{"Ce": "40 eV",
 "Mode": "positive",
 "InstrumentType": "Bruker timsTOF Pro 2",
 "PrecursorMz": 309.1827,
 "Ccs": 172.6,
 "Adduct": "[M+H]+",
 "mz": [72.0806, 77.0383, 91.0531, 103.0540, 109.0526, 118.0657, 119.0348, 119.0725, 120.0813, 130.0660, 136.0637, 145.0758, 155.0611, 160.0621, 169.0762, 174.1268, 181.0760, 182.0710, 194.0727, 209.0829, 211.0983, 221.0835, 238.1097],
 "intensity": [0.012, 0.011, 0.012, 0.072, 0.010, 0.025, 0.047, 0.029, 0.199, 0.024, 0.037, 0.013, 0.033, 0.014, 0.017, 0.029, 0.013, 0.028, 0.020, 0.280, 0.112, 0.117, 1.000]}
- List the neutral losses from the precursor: C4H9N (pyrrolidine) to 238.1097
- Predicted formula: C17H20N6
- SMILES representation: c1(NCC(c2ccccc2)N2CCCC2)ncnc2[nH]ncc12
